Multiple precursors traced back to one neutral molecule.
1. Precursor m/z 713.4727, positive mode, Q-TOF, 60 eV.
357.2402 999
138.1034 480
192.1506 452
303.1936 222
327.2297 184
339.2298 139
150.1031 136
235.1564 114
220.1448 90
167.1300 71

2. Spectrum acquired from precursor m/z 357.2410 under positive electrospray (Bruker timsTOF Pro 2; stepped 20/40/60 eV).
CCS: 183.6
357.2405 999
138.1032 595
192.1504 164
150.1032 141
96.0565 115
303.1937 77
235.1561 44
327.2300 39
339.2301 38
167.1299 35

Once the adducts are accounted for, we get 356.2327 from 713.4727 as [2M+H]+, 356.2337 from 357.2410 as [M+H]+.
Neutral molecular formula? C19H28N6O. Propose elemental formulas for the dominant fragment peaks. from the [2M+H]+ precursor, 357.2402 C19H29N6O+, 327.2297 C18H27N6+, 303.1936 C15H23N6O+, 192.1506 C11H18N3+, 138.1034 C7H12N3+. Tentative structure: C1CCCCc2nnc(CNC3CCOC3c3ccnn3CC3CC3)n21.
